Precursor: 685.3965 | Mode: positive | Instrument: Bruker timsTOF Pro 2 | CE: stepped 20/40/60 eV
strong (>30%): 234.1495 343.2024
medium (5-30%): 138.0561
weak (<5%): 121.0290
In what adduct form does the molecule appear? [2M+H]+. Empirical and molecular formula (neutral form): C20H26N2O3. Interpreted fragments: 343.2024 C20H27N2O3+; 234.1495 C14H20NO2+; 138.0561 C7H8NO2+. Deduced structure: Cc1noc(C)c1COc1ccc(C(=O)NC2CCCCCC2)cc1.
